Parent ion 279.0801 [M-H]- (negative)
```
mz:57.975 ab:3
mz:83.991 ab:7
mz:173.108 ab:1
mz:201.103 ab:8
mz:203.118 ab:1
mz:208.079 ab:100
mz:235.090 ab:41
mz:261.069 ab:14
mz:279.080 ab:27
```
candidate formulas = C16H12F4 (-0.5 ppm), C10H14F2N2O5 (+1.1 ppm), C13H16N2O3S (-2.8 ppm), C14H17O4P (+3.3 ppm), C11H10F2N6O (-3.7 ppm); 16 CHNOPSFCl formulas within 5 ppm
formula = C13H16N2O3S
fragments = 261.069 C13H13N2O2S-, 235.090 C12H15N2OS-, 208.079 C11H14NOS-, 83.991 C3H2NS-
rdbe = 7
groups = carboxylic acid; amide; pyrrolidine; thiazole
name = 1-(1,3-thiazole-4-carbonyl)-octahydro-1H-indole-2-carboxylic acid
smiles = O=C(O)C1CC2CCCCC2N1C(=O)c1cscn1
instrument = Orbitrap ID-X
collision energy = 30% (normalized)
